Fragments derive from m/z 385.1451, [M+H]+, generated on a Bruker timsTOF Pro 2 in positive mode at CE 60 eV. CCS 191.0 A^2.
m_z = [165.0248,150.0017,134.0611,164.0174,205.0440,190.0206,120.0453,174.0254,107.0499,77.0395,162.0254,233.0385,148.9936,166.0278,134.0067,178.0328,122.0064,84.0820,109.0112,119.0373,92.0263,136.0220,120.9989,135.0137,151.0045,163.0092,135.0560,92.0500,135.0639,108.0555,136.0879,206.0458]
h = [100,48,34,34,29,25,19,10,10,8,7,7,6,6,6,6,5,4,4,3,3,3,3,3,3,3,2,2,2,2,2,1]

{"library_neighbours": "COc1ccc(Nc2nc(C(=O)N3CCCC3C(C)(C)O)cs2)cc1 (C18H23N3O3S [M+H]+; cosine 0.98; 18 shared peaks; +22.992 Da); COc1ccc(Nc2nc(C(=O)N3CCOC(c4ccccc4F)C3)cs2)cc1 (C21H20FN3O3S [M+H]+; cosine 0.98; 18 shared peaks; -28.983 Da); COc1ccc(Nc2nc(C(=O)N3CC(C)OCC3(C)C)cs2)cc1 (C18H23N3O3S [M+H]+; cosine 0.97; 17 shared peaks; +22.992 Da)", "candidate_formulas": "C18H20N6O2S (+2.5 ppm), C13H26FN4O4PS (-4.7 ppm), C23H22F2OS (+4.9 ppm), C20H21ClN4O2 (+6.6 ppm); 126 CHNOPSFCl formulas within 10 ppm", "formula": "C18H20N6O2S", "fragments": "205.0440 C10H9N2OS+; 190.0206 C7H4N5S+; 164.0174 C8H6NOS+; 150.0017 C7H4NOS+; 120.0453 C7H6NO+", "groups": "amide; methoxy; aniline nitrogen; benzene ring; piperidine; thiazole", "smiles": "COc1ccc(Nc2nc(C(=O)N3CCCCC3c3nc[nH]n3)cs2)cc1"}
